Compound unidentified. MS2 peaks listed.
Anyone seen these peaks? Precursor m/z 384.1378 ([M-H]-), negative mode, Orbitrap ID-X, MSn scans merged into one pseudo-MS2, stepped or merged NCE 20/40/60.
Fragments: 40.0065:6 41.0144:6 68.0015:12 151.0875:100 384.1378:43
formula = C20H23N3O3S
smiles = CC1Oc2ccc(-c3csc(NC(=O)C4CCCCC4)n3)cc2N(C)C1=O
